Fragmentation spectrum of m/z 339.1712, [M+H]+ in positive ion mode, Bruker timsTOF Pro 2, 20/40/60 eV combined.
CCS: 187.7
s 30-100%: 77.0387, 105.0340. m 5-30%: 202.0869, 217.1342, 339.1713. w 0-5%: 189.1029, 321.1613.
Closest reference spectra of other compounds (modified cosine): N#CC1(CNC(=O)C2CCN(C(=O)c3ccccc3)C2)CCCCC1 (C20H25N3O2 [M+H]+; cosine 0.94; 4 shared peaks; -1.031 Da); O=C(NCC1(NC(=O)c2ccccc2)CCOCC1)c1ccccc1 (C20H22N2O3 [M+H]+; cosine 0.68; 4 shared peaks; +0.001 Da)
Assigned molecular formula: C20H22N2O3
Annotated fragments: 202.0869 C12H12NO2+, 105.0340 C7H5O+, 77.0387 C6H5+
Notable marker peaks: 105.0340 = benzoyl, 77.0387 = phenyl
Top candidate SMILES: CCOc1cccc(NC(=O)C2CCN(C(=O)c3ccccc3)C2)c1
